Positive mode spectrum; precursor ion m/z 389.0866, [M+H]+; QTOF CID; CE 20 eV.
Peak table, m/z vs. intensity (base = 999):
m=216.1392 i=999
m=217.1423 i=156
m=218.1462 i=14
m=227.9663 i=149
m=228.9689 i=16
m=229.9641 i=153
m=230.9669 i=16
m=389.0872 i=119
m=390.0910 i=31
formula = C19H21BrN2O2
smiles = c1cc(Br)cn(CCC(=O)N2CCC(C)(c3ccccc3)C2)c1=O
